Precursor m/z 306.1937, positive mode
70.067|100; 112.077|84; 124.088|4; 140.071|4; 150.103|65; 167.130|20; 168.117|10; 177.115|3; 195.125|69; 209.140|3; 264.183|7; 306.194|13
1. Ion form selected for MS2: [M+H]+
2. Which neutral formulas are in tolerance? C13H28N3O3P (-1.3 ppm), C14H28ClN3O2 (-1.9 ppm), C15H23N5O2 (+4.1 ppm), C10H23F4N5O (+8.4 ppm), C12H24F5N3 (-8.6 ppm); 12 CHNOPSFCl formulas within 10 ppm
3. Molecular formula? C15H23N5O2
4. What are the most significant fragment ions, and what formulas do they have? 264.183 C13H22N5O+; 195.125 C9H15N4O+; 167.130 C8H15N4+; 150.103 C8H12N3+; 140.071 C7H10NO2+; 124.088 C6H10N3+; 112.077 C6H10NO+; 70.067 C4H8N+
5. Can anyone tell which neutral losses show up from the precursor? C2H2O (ketene) to 264.183
6. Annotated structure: CCc1nnc2n1CC(NC(=O)C1CCCN1C(C)=O)CC2
7. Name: (2S)-1-acetyl-N-{3-ethyl-5H,6H,7H,8H-[1,2,4]triazolo[4,3-a]pyridin-6-yl}pyrrolidine-2-carboxamide
8. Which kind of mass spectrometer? Bruker timsTOF Pro 2
9. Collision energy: 40 eV
10. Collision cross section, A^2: 168.4
